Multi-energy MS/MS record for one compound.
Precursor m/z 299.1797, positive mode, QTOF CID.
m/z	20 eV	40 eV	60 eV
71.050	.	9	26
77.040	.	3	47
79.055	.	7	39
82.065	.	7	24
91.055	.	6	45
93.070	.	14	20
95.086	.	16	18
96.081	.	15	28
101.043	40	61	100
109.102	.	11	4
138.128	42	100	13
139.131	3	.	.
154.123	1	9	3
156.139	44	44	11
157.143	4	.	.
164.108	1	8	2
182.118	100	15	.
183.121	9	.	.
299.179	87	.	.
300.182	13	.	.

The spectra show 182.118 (C10H16NO2+) as the strongest signal at low energy, with 101.043 (C5H9S+) taking its place at high energy.
What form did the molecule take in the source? [M+H]+. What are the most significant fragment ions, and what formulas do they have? 182.118 C10H16NO2+; 156.139 C9H18NO+; 138.128 C9H16N+; 109.102 C8H13+; 101.043 C5H9S+; 96.081 C6H10N+; 95.086 C7H11+; 93.070 C7H9+. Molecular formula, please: C15H26N2O2S. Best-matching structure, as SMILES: O=C(NCC1CCCS1)N1CCC(C2CCCO2)CC1.
